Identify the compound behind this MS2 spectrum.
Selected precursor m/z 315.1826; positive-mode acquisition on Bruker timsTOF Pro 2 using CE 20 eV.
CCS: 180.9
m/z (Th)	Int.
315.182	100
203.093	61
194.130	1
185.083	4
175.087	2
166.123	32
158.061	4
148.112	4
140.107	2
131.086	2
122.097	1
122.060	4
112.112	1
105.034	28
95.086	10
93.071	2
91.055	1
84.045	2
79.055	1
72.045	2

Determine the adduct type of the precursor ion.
[M+H]+
State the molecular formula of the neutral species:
C17H22N4O2
Proposed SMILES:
O=C(NCc1cn(C2CCCCCC2O)nn1)c1ccccc1
